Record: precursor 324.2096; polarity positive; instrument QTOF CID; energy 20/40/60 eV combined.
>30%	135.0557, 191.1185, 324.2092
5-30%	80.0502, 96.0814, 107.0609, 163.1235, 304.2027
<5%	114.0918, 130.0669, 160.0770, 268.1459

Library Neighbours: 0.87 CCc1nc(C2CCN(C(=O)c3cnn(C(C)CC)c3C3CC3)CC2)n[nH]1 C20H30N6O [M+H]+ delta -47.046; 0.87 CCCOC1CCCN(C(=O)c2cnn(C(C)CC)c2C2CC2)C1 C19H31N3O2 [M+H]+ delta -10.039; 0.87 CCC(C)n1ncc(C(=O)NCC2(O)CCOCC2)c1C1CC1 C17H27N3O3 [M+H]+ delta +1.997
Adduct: [M+H]+
Candidate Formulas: C16H31ClFNO2 (-1.3 ppm), C17H26FN3O2 (+4.4 ppm), C12H27ClFN7 (+7.0 ppm); 17 CHNOPSFCl formulas within 10 ppm
Formula: C17H26FN3O2
Smiles: CC(C)Cn1ncc(C(=O)N2CCCC(F)(CO)C2)c1C1CC1
